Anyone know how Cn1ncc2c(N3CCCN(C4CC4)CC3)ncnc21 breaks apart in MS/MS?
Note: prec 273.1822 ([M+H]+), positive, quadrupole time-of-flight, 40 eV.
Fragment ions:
70.0656 3 C4H8N+
96.0817 3 C6H10N+
98.0968 13 C6H12N+
133.0514 18 C6H5N4+
135.0669 2 C6H7N4+
149.0840 3
150.0787 3 C6H8N5+
162.0783 100 C7H8N5+
174.0781 3 C8H8N5+
176.0936 4 C8H10N5+
188.0935 15 C9H10N5+
190.1095 78 C9H12N5+
202.1093 8 C10H12N5+
216.1254 8 C11H14N5+
CCS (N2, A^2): 161.2
